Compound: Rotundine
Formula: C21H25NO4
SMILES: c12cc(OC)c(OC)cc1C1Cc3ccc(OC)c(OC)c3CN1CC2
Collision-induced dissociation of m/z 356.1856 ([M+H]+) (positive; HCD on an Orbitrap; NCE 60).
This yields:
m/z | intensidad
105.0698 | 0.04
131.0730 | 0.03
133.0649 | 0.02
134.0726 | 0.02
148.0757 | 0.08
150.0676 | 0.12
151.0755 | 0.02
159.0681 | 0.04
165.0913 | 0.12
176.0710 | 0.15
177.0788 | 0.20
190.0866 | 0.04
192.1022 | 1.00
